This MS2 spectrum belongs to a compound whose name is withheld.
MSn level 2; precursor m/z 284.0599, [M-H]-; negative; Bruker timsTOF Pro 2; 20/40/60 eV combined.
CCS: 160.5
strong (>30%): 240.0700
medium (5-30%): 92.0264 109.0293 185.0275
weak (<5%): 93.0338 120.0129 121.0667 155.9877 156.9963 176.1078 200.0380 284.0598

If [M-H]- is correct, the neutral compound is 284.0599 + 1.0073 = 285.0672 Da.
35 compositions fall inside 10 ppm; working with C12H15NO5S (+0.3 ppm; RDBE 6).
Key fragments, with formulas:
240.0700 C11H14NO3S-, loss of carbon dioxide (CO2)
185.0275 C8H9O3S-, loss of C4H5NO2
156.9963 C6H5O3S-, loss of C6H9NO2
93.0338 C6H5O-, loss of C6H9NO4S
92.0264 C6H4O-, loss of C6H10NO4S
Putative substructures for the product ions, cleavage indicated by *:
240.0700 *C1CN(S(=O)(=O)c2cccc(OCC)c2)C1
185.0275 *S(=O)(=O)c1cccc(OCC)c1
156.9963 *Oc1cccc(S(*)(=O)=O)c1
93.0338 *Oc1cccc(*)c1
Result: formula C12H15NO5S, SMILES C1C(C(=O)O)CN1S(=O)(=O)c1cccc(OCC)c1
